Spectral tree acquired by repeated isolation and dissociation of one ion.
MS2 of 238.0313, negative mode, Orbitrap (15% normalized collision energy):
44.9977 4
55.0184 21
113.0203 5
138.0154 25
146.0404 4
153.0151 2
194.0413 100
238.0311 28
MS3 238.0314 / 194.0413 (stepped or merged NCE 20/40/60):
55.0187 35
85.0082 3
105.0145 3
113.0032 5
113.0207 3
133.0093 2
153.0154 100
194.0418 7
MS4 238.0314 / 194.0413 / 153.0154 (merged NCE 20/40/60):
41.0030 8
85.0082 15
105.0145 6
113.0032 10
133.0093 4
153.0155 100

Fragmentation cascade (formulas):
C11H6F2NO3-, minus CO2 gives C10H6F2NO-, minus C2H3N gives C8H3F2O-
- Precursor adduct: [M-H]-
- Suggest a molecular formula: C11H7F2NO3
- What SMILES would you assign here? O=C(O)Cc1coc(-c2ccc(F)c(F)c2)n1
